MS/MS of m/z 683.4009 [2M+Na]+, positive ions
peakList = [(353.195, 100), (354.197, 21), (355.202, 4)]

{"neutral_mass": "330.2056", "formula": "C18H26N4O2", "instrument": "Bruker timsTOF Pro 2", "collision_energy": "20 eV", "ccs": "256.7"}
